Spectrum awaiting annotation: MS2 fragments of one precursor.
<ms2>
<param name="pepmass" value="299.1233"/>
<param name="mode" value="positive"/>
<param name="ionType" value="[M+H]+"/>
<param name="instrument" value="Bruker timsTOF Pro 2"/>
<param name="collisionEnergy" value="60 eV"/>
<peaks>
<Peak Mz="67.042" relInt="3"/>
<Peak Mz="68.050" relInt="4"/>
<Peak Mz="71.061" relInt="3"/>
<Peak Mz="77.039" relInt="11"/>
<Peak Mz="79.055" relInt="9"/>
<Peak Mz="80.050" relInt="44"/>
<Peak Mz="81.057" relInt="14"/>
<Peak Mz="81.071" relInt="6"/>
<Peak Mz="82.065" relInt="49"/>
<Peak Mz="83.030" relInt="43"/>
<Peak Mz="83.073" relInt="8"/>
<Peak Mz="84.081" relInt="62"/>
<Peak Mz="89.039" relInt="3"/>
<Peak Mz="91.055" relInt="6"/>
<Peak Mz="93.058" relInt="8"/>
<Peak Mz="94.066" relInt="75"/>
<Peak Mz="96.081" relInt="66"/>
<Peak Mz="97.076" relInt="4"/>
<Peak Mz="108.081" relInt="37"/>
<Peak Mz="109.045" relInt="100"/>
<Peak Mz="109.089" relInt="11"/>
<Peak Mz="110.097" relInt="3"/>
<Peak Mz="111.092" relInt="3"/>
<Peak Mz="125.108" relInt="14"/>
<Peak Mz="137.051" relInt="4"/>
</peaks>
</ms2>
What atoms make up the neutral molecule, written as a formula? C14H19FN2O2S
Proposed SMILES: O=S(=O)(c1cc(C)ccc1F)N1CCCC2CNCC21
